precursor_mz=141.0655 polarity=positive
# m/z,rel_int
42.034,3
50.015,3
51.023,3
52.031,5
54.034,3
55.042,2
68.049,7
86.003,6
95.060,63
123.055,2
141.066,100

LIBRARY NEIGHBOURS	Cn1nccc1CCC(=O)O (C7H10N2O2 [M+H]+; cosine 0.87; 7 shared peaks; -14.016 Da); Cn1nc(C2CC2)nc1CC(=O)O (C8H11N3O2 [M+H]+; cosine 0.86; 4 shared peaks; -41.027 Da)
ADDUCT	[M+H]+
FORMULA	C6H8N2O2
GROUPS	carboxylic acid; pyrazole
SMILES	Cn1nccc1CC(=O)O
INSTRUMENT	Orbitrap ID-X, MSn scans merged into one pseudo-MS2
COLLISION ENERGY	stepped or merged NCE 15/20/30/40/60
